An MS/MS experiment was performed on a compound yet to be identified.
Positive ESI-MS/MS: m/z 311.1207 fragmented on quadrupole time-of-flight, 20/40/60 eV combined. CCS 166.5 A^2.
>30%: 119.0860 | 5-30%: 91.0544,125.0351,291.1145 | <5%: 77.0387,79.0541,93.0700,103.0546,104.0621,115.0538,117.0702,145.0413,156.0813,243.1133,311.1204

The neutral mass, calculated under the [M+H]+ assumption, is 311.1207 - 1.0073 = 310.1134 Da.
There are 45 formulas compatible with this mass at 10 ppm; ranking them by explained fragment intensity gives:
C15H16F2N2O3 +1.7 ppm, 100%
C18H15FN2O2 +5.4 ppm, 100%
C8H13F3N8O2 +6.7 ppm, 100%
Although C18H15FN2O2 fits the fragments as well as C15H16F2N2O3 does, the formula is C15H16F2N2O3 (+1.7 ppm, RDBE 8).
Fragment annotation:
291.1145 C15H16FN2O3+, loss of hydrogen fluoride (FH)
119.0860 C9H11+, loss of C6H6F2N2O3
117.0702 C9H9+, loss of C6H8F2N2O3
104.0621 C8H8+, loss of C7H9F2N2O3
103.0546 C8H7+, loss of C7H10F2N2O3
91.0544 C7H7+, loss of C8H10F2N2O3; benzyl/tropylium
77.0387 C6H5+, loss of C9H12F2N2O3; phenyl
Each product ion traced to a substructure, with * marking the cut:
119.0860 *Cc1cc(C)ccc1C
117.0702 *Cc1cc(C)ccc1C
104.0621 *c1cc(C)ccc1C
103.0546 *c1cc(C)ccc1C
With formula C15H16F2N2O3, the structure that explains the spectrum is Cc1ccc(C)c(CC(=O)Nc2c(OC(F)F)noc2C)c1.
